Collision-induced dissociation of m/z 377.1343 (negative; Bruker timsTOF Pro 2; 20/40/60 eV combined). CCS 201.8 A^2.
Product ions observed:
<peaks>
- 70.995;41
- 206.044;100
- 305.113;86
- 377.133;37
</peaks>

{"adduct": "[M-H]-", "neutral_mass": "378.1413", "candidate_formulas": "C13H22F4N2O6 (+0.5 ppm), C19H23FN2O3S (+0.6 ppm), C11H27FN4O5S2 (+2.3 ppm), C16H27O8P (-7.3 ppm); 123 CHNOPSFCl formulas within 10 ppm", "formula": "C19H23FN2O3S", "rdbe": "9", "groups": "carboxylic acid, amide, benzene ring, thiazole, aryl fluoride", "smiles": "Cc1nc(Cc2ccc(F)cc2)sc1C(=O)N(CCC(=O)O)CC(C)C"}
